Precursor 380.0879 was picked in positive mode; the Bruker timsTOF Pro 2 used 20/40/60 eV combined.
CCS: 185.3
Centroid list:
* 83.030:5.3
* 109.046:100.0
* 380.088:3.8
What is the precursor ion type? [M+H]+
Which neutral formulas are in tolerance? C17H15F2N3O3S (+1.1 ppm), C18H16F2NO4P (+5.6 ppm), C12H18FN5O4S2 (+5.8 ppm), C19H14ClN5O2 (-7.9 ppm), C14H25Cl2F2NS2 (+8.6 ppm); 148 CHNOPSFCl formulas within 10 ppm
What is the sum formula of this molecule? C17H15F2N3O3S
Functional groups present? methoxy; sulfonamide; benzene ring; pyrazole; aryl fluoride
Structural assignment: COc1cc(S(=O)(=O)Nc2ccnn2Cc2ccc(F)cc2)ccc1F
Identify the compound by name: 4-fluoro-N-{1-[(4-fluorophenyl)methyl]-1H-pyrazol-5-yl}-3-methoxybenzene-1-sulfonamide
